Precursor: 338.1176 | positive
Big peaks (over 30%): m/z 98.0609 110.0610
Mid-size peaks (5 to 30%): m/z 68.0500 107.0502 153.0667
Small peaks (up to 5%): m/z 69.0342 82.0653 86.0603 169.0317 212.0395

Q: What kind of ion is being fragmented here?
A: [M+H]+
Q: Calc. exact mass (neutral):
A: 337.1096
Q: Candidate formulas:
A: C10H22F2NO7P (+0.4 ppm), C15H17ClFN5O (-0.7 ppm), C15H19N3O4S (+2.1 ppm), C10H20ClN7O2S (+4.6 ppm); 68 CHNOPSFCl formulas within 10 ppm
Q: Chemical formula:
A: C15H19N3O4S
Q: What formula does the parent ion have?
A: C15H20N3O4S+
Q: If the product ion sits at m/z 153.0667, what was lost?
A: C8H11NO2S
Q: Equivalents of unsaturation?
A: 8
Q: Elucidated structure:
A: Cc1noc(C)c1CNC(=O)NCc1ccc(S(C)(=O)=O)cc1
Q: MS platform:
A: Bruker timsTOF Pro 2
Q: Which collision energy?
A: 40 eV
Q: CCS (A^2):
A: 163.8
